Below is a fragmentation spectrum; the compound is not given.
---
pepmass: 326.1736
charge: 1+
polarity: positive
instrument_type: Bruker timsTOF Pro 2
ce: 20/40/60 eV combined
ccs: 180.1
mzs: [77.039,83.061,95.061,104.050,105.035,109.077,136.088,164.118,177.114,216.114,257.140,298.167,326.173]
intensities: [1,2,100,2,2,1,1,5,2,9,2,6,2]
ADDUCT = [M+H]+
FORMULA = C16H19N7O
SMILES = CC(C(=O)N(C)Cc1nccn1C)n1nnc(-c2ccccc2)n1
